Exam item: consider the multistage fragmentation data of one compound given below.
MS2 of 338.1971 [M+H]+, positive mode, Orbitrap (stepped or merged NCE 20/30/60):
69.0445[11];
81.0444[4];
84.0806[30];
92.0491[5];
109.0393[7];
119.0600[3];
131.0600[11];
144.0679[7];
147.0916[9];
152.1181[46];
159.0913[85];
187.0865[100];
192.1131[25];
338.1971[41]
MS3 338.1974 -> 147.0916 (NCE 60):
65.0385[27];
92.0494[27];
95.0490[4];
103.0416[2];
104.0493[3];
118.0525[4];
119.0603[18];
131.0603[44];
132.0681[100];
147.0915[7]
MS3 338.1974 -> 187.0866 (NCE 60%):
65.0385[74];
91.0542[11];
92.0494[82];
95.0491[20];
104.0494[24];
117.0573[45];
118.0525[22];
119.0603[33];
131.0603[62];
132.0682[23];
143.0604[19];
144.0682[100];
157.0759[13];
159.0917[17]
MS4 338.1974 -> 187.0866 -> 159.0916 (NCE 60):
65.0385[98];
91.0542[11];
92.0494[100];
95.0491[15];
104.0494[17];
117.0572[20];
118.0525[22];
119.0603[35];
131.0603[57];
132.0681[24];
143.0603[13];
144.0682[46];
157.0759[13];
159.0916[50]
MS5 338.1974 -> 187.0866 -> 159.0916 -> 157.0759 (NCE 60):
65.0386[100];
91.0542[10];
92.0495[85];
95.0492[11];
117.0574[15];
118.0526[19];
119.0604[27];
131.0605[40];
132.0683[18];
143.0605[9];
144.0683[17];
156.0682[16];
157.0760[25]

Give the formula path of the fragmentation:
C19H24N5O+ -(C10H13N3O)-> C9H11N2+
C19H24N5O+ -(C8H13N3)-> C11H11N2O+ -(CO)-> C10H11N2+ -(H2)-> C10H9N2+
FORMULA	C19H23N5O
SMILES	CCc1nc2ccccc2n1CC(=O)N1CCCCC1c1ncc[nH]1
